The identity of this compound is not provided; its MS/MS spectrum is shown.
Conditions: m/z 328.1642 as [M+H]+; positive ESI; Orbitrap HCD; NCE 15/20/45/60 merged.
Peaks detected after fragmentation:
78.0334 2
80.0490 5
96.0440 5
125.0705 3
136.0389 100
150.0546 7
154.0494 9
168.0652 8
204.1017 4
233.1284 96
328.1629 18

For [M+H]+ the neutral molecule weighs 328.1642 - 1.0073 = 327.1569.
5 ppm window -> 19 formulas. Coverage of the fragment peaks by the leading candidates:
C11H18FN9O2 +0.5 ppm, 93%
C12H22N7O2P -1.0 ppm, 93%
C18H21N3O3 -4.2 ppm, 100%
Scoring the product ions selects C18H21N3O3 (mass error -4.2 ppm, RDBE 10).
The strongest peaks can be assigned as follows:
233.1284 C13H17N2O2+, loss of C5H5NO
150.0546 C8H8NO2+, loss of C10H14N2O
136.0389 C7H6NO2+, loss of C11H16N2O
96.0440 C5H6NO+, loss of C13H16N2O2
80.0490 C5H6N+, loss of C13H16N2O3
Fragment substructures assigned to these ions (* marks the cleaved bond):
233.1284 *CC1CCCN(C(=O)c2cccnc2OC)C1
136.0389 *C(=O)c1cccnc1OC
96.0440 *Oc1ccncc1
80.0490 *c1ccncc1
Answer: C18H21N3O3, COc1ncccc1C(=O)N1CCCC(COc2ccncc2)C1
